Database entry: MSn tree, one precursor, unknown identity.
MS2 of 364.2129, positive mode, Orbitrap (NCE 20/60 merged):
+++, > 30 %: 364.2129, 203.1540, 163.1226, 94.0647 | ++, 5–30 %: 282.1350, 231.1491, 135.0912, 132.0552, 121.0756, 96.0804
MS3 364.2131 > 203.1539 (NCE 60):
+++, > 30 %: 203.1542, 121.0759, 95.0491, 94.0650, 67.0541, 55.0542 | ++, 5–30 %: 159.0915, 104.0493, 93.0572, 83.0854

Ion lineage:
C21H26N5O+ -(C8H7N3O)-> C13H19N2+
How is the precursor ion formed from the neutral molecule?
[M+H]+
Which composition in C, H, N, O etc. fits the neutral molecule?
C21H25N5O
Annotation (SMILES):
O=C(Nc1ccc2[nH]ncc2c1)C1CCn2c(cnc2C2CCCCC2)C1
